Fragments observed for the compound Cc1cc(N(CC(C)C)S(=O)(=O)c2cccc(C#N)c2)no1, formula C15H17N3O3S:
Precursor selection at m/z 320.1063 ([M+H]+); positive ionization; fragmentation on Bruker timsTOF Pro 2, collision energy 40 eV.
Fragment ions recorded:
Major [over 30%]: 98.048 [C4H6N2O+], 102.034 [C7H4N+], 169.040 | Moderate [5 to 30%]: 97.040 [C4H5N2O+], 111.056 [C5H7N2O+], 130.040, 156.056, 165.997 [C7H4NO2S+], 184.064, 264.044 [C11H10N3O3S+] | Minor [up to 5%]: 142.053, 150.001 [C7H4NOS+], 161.002 [C4H5N2O3S+]
CCS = 173.0
